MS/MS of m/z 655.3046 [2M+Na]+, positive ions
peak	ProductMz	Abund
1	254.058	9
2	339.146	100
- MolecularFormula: C13H24N4O3S
- Main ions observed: 339.146 C13H24N4NaO3S+
- Structure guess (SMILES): C(C(O)CNS(=O)(=O)c1cn(C)c(C)n1)N1CCCCC1
- Instrument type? Bruker timsTOF Pro 2
- CE: stepped 20/40/60 eV
- Collision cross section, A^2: 250.2
